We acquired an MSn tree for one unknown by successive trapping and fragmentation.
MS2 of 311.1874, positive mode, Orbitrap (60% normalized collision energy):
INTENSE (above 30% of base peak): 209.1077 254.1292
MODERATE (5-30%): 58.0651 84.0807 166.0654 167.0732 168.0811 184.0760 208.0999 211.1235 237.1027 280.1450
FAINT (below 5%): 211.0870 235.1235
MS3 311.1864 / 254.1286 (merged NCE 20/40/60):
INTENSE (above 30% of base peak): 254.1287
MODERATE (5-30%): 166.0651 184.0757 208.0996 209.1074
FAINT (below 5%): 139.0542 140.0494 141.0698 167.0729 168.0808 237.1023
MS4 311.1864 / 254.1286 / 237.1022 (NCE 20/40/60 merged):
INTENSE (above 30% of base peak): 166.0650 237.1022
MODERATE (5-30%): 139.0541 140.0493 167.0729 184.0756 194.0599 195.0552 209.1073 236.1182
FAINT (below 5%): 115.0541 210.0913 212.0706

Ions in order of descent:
C18H23N4O+, minus C3H7N gives C15H16N3O+, minus H3N gives C15H13N2O+
{"adduct": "[M+H]+", "formula": "C18H22N4O", "smiles": "Cc1ccccc1-c1cc(N2CCN(C)CC2)ncc1C(N)=O"}
